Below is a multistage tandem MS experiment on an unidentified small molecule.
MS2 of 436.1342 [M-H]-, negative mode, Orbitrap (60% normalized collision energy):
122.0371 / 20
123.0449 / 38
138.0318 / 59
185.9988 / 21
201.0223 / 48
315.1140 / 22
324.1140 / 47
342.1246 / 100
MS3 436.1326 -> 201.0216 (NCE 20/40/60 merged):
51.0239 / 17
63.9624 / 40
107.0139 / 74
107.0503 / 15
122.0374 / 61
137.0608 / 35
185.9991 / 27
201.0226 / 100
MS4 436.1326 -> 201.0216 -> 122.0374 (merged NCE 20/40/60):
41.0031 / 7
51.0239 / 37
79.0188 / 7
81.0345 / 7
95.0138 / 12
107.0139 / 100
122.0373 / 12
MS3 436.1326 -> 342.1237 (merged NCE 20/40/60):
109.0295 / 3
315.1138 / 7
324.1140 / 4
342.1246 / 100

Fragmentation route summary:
C23H22N3O4S- -(C15H13N3)-> C8H9O4S- -(CH3O2S)-> C7H6O2-
formula: C23H23N3O4S
smiles: COc1ccc(S(=O)(=O)Nc2cc(-c3cn4ccc(C)cc4n3)ccc2C)cc1OC
name: 3,4-DIMETHOXY-N-(2-METHYL-5-{7-METHYLIMIDAZO[1,2-A]PYRIDIN-2-YL}PHENYL)BENZENE-1-SULFONAMIDE
